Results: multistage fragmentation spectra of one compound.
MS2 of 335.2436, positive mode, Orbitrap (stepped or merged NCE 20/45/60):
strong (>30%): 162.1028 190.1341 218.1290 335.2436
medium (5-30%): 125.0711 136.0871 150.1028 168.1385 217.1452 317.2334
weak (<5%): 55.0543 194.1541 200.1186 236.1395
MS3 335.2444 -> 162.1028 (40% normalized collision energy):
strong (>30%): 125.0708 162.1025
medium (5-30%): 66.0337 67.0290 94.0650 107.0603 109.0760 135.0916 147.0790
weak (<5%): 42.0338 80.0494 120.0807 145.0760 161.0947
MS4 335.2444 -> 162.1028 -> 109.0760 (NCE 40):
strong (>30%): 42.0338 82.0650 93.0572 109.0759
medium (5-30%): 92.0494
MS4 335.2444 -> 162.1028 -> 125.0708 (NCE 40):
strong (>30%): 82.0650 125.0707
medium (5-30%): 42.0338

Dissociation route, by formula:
C18H31N4O2+ -(C9H19NO2)-> C9H12N3+ -(C3H3N)-> C6H9N2+
PRECURSOR_TYPE: [M+H]+
Q: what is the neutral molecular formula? C18H30N4O2
Resolved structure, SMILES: CCC(C)C(CO)NC(=O)C1CCCN(c2nc(C)cc(C)n2)C1
